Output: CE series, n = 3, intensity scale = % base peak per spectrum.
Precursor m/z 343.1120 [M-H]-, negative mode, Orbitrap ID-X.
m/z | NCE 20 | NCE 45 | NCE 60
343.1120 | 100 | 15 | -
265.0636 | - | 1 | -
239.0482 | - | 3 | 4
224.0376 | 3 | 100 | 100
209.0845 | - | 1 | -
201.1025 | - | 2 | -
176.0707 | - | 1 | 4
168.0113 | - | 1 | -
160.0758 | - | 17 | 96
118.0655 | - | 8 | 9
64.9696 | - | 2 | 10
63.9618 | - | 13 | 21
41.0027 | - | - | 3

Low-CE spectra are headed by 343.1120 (C18H19N2O3S-); high-CE spectra are headed by 224.0376 (C10H10NO3S-).
1. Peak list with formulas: 224.0376 C10H10NO3S-; 160.0758 C10H10NO-; 63.9618 O2S-
2. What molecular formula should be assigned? C18H20N2O3S
3. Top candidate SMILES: CC(=O)N1CCc2cc(S(=O)(=O)NC(C)c3ccccc3)ccc21
